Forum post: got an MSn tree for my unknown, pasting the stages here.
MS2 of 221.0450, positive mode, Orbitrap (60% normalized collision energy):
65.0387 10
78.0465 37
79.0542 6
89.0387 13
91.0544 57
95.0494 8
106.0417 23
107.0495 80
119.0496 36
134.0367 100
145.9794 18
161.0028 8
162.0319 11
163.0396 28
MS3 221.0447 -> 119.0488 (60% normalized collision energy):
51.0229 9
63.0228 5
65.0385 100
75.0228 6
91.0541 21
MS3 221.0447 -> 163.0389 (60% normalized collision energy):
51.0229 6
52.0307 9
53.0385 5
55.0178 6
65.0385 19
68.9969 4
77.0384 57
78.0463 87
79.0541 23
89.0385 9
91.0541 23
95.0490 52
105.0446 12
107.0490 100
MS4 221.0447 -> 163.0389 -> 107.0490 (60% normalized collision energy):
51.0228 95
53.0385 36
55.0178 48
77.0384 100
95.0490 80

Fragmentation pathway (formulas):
C11H9O5+ -(C3H2O4)-> C8H7O+
C11H9O5+ -(C2H2O2)-> C9H7O3+ -(C2O2)-> C7H7O+
Q: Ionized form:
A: [M+H]+
Q: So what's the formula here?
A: C11H8O5
Q: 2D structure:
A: O=C(O)COc1ccc2ccc(=O)oc2c1
